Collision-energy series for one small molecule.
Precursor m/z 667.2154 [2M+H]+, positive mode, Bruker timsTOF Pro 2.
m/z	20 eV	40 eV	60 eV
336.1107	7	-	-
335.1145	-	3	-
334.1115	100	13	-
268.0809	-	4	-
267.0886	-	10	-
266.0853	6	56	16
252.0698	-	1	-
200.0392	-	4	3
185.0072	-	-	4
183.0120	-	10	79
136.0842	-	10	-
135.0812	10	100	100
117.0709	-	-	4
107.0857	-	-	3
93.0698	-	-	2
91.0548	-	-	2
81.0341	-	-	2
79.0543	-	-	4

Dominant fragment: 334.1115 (C17H20NO4S+) at low energy, 135.0812 (C9H11O+) at high energy.
FRAGMENTS: 334.1115 C17H20NO4S+; 266.0853 C13H16NO3S+; 183.0120 C8H7O3S+; 135.0812 C9H11O+
FORMULA: C17H19NO4S
SMILES: c1ccc(S(C)(=O)=O)cc1C(=O)N1CCCCC1c1ccco1
